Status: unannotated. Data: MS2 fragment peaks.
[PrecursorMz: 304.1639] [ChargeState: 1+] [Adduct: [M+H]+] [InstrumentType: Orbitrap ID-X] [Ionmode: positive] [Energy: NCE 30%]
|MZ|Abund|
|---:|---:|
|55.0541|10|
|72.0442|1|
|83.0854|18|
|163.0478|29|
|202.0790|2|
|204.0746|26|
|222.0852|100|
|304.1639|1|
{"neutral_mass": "303.1558", "formula": "C14H20F3N3O", "rdbe": "5", "smiles": "Cc1cc(C(F)(F)F)nn1CC(=O)N(C)C1CCCCC1", "name": "N-cyclohexyl-N-methyl-2-[5-methyl-3-(trifluoromethyl)-1H-pyrazol-1-yl]acetamide"}
